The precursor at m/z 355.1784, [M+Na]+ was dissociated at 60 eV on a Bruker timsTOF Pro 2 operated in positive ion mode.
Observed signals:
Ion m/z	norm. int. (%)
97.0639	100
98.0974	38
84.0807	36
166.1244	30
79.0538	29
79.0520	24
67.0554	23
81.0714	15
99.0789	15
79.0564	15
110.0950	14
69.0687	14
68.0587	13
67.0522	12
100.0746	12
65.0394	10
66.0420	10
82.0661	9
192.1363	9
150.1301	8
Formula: C19H25FN2O2
Rdbe: 8
Groups: amide; secondary amine; benzene ring; aryl fluoride
Smiles: NC(=O)C(CNC1C2CCOC2C12CCC2)Cc1ccc(F)cc1
Name: 2-[(4-fluorophenyl)methyl]-3-({4-oxaspiro[bicyclo[3.2.0]heptane-6,1'-cyclobutan]-7-yl}amino)propanamide
